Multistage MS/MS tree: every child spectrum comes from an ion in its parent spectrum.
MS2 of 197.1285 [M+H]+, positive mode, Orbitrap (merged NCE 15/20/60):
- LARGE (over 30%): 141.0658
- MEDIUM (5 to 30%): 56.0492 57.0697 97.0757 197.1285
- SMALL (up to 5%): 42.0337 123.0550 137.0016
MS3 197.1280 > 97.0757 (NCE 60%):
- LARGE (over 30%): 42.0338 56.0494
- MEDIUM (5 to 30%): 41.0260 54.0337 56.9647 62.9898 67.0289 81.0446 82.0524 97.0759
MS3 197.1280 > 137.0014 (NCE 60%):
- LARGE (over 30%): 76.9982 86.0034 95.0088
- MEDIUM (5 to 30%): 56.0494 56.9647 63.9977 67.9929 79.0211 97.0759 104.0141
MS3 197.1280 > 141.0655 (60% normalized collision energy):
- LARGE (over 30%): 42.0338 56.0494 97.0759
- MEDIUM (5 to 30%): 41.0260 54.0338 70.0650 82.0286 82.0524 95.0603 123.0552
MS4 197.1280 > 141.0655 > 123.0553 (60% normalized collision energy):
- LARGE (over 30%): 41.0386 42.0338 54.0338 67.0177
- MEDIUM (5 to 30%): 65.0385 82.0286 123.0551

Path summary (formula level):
C10H17N2O2+ -(C5H8O2)-> C5H9N2+
C10H17N2O2+ -(H16N2O)-> C10HO+
C10H17N2O2+ -(C4H8)-> C6H9N2O2+ -(H2O)-> C6H7N2O+
1. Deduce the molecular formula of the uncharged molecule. C10H16N2O2
2. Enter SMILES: Cc1nn(C(C)(C)C)c(C)c1C(=O)O
